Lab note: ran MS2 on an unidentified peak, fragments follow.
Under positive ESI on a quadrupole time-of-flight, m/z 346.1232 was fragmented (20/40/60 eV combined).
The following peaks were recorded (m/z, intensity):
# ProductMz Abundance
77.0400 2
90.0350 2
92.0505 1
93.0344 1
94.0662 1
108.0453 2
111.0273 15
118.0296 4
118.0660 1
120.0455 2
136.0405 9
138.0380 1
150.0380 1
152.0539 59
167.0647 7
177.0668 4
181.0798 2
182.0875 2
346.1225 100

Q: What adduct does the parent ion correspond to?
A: [M+H]+
Q: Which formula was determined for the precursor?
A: C17H20N3O3S+
Q: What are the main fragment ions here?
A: 152.0539 C8H10NS+; 136.0405 C7H6NO2+; 111.0273 C6H7S+
Q: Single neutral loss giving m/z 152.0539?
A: C9H10N2O3
Q: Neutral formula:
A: C17H19N3O3S
Q: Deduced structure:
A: Cc1nc2c(s1)C(N(C)C(=O)c1ccc(C(=O)O)c(C)n1)CCC2
